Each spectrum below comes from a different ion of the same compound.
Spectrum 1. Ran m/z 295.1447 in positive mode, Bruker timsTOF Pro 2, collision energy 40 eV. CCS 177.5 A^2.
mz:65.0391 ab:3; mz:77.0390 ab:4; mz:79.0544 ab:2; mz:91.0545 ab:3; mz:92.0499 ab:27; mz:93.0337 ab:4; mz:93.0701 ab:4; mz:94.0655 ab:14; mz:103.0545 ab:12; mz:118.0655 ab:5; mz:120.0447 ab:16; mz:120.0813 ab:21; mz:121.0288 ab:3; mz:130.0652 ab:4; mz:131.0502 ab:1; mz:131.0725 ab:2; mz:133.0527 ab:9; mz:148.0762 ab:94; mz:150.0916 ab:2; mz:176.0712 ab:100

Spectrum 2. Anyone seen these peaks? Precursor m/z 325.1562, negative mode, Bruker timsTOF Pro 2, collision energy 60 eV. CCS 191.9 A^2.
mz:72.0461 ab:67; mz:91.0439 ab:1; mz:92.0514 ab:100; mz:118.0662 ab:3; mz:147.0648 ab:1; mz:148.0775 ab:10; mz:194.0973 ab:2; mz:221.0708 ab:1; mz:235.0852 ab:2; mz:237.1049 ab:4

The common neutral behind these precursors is 326.1636 from 295.1447 as [M+H-CH3OH]+, 326.1635 from 325.1562 as [M-H]-.
1. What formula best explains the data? C19H22N2O3
2. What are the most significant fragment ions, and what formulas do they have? from the [M+H-CH3OH]+ precursor, 176.0712 C10H10NO2+, 148.0762 C9H10NO+, 120.0813 C8H10N+, 120.0447 C7H6NO+, 92.0499 C6H6N+
3. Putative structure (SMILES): CCC(=O)Nc1cccc(C(=O)Nc2cccc(C(C)OC)c2)c1
